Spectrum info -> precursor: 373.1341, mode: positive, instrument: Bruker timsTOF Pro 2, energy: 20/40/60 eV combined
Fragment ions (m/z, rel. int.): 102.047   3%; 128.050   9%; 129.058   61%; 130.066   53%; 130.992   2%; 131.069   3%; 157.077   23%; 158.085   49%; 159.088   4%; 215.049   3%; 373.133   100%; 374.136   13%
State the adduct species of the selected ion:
[M+H]+
What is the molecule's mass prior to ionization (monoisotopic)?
372.1256
Candidate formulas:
C18H20N4O3S (+3.3 ppm), C13H23F6O3P (-5.6 ppm), C23H20N2OS (-7.6 ppm), C15H22ClFN6S (-8.3 ppm), C18H23F2O4P (-9.1 ppm); 112 CHNOPSFCl formulas within 10 ppm
Anyone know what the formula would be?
C18H20N4O3S
Which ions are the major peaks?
158.085 C10H10N2+; 157.077 C10H9N2+; 130.066 C9H8N+; 129.058 C9H7N+; 128.050 C9H6N+
What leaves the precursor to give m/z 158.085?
C8H11N2O3S
Inferred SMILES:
CN(c1ccc2ccccc2n1)S(=O)(=O)c1cnn(C2CCOCC2)c1
Name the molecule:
N-methyl-1-(oxan-4-yl)-N-(quinolin-2-yl)-1H-pyrazole-4-sulfonamide
